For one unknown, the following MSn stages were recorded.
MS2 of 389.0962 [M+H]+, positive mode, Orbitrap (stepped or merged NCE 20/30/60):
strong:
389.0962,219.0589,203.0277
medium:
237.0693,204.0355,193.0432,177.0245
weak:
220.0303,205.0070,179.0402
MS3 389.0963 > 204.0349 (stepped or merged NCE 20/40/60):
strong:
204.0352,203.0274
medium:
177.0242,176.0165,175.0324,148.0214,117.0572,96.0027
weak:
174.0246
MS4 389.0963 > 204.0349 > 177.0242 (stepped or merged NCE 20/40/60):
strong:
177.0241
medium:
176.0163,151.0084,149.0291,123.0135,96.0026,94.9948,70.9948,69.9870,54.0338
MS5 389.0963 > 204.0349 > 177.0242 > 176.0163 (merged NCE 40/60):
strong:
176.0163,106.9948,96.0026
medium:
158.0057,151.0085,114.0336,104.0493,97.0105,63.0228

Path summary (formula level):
C19H18FN2O4S+ -(C9H10FO3)-> C10H8N2OS+ -(CHN)-> C9H7NOS+ -(H)-> C9H6NOS+
Question: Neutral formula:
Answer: C19H17FN2O4S
Question: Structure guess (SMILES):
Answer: COc1cccc2sc(N3CC(OC(=O)COc4ccc(F)cc4)C3)nc12
